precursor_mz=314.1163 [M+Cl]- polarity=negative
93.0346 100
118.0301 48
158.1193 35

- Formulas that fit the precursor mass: C15H21NO4 (-0.6 ppm), C10H22ClN5O2 (+2.5 ppm), C16H22FNS (+4.3 ppm); 9 CHNOPSFCl formulas within 5 ppm
- Best-fit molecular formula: C15H21NO4
- Can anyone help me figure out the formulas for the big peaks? 158.1193 C8H16NO2-, 118.0301 C7H4NO-, 93.0346 C6H5O-
- Which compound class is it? Benzenoids > Benzene and substituted derivatives > Benzoic acids and derivatives
- Predicted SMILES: O=C(O)CCCCCCCNC(=O)c1ccccc1O
- Can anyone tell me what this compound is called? Salcaprozic acid
- Which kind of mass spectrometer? Orbitrap ID-X
- Energy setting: NCE 60
